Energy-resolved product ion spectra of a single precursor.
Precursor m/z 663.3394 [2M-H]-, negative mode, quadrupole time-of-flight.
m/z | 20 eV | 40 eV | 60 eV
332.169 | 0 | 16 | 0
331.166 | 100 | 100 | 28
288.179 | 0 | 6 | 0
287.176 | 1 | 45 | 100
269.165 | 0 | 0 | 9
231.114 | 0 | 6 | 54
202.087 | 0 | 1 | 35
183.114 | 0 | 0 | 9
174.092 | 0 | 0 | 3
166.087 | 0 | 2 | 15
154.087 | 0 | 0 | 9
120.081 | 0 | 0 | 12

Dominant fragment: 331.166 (C18H23N2O4-) at low energy, 287.176 (C17H23N2O2-) at high energy.
- Top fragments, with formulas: 331.166 C18H23N2O4-; 287.176 C17H23N2O2-; 231.114 C13H15N2O2-; 202.087 C12H12NO2-; 166.087 C9H12NO2-; 120.081 C8H10N-
- Elemental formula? C18H24N2O4
- What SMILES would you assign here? Cc1cc(C)c(C(=O)O)cc1NC(=O)C1CC(=O)N(CC(C)C)C1
- Assigned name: 2,4-dimethyl-5-[1-(2-methylpropyl)-5-oxopyrrolidine-3-amido]benzoic acid
